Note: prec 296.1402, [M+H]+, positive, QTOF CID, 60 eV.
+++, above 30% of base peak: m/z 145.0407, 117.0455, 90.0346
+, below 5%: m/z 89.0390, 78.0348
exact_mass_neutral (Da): 295.1321. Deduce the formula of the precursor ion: C17H18N3O2+. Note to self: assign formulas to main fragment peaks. 145.0407 C8H5N2O+, 117.0455 C7H5N2+, 90.0346 C6H4N+. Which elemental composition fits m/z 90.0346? C6H4N+. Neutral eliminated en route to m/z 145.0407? C9H13NO. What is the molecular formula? C17H17N3O2. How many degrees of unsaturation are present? 11. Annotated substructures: amide, methoxy, benzene ring, pyridine, pyrazole. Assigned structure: COCCc1ccccc1NC(=O)c1cnn2ccccc12.
